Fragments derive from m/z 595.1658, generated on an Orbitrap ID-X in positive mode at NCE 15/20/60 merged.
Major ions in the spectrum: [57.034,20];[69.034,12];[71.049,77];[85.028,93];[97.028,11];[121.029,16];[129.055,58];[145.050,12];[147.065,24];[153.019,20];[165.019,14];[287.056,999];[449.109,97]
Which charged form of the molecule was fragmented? [M+H]+. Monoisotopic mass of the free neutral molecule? 594.1585. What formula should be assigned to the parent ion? C27H31O15+. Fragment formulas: 449.109 C21H21O11+, 287.056 C15H11O6+, 129.055 C6H9O3+, 85.028 C4H5O2+, 71.049 C4H7O+. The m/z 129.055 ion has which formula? C6H9O3+. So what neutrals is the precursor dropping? C6H10O4 (an anhydro-deoxyhexose) to 449.109. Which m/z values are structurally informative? 153.019 = flavonoid A-ring RDA ion (1,3A+). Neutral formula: C27H30O15. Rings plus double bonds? 13. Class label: Flavonoids / Flavonoid glycosides. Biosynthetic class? Shikimates and Phenylpropanoids > Flavonoids. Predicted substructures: phenol, alcohol, glycoside, benzene ring. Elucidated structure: CC1OC(OC2C(O)C(CO)OC(Oc3c(-c4ccc(O)cc4)oc4cc(O)cc(O)c4c3=O)C2O)C(O)C(O)C1O. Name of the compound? 3''-O-L-Rhamnopyranosylastragalin. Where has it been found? Peltophorum pterocarpum, Justicia laevilinguis, Justicia comata and 1 more.
